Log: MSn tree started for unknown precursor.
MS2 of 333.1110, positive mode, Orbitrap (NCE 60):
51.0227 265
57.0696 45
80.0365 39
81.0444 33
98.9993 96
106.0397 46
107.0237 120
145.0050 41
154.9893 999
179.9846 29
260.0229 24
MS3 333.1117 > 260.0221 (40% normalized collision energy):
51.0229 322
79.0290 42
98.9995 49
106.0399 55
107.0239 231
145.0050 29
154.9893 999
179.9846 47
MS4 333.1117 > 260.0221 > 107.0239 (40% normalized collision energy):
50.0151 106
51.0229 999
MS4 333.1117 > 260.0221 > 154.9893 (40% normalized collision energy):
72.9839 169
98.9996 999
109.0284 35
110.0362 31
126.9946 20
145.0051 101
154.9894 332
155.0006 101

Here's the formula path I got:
C16H18ClN4O2+ -(C4H11N)-> C12H7ClN3O2+ -(C7H4ClNO)-> C5H3N2O+
adduct	[M+H]+
formula	C16H17ClN4O2
smiles	CC(C)CNC(=O)c1ccc(NC(=O)c2ccnnc2)cc1Cl
